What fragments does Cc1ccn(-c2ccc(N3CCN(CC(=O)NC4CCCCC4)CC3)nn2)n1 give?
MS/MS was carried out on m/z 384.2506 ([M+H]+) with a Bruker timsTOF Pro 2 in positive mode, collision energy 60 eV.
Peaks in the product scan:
**above 30% of base peak** 202.1097	228.1256
**5-30%** 80.0500	107.0609	120.0570	132.0618	134.0719	146.0719	161.0830	176.0943	200.0940
**below 5%** 82.0654	133.0768	159.0670	159.0798	188.0941
Ion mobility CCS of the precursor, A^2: 204.2
